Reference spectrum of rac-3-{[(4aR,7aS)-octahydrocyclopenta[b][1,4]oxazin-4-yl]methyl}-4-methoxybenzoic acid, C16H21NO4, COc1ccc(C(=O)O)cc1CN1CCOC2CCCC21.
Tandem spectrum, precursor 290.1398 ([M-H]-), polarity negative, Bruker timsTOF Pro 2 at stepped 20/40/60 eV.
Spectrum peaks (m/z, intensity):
| m/z | rel. int. | ion |
|---|---|---|
| 290.141 | 100 | C16H20NO4- |
| 246.151 | 65 | C15H20NO2- |
| 231.127 | 49 | C14H17NO2- |
| 105.035 | 16 | C7H5O- |
| 106.043 | 3 | C7H6O- |
